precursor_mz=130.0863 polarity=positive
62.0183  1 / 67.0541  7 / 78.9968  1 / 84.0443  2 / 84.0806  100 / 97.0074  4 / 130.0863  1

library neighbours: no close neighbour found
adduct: [M+H]+
formula: C6H11NO2
fragments: 84.0806 C5H10N+; 67.0541 C5H7+
np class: Amino acids and Peptides; Small peptides; Aminoacids
groups: carboxylic acid; primary amine
smiles: NC1(C(=O)O)CCCC1
name: cycloleucine
instrument: Orbitrap ID-X
collision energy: NCE 30
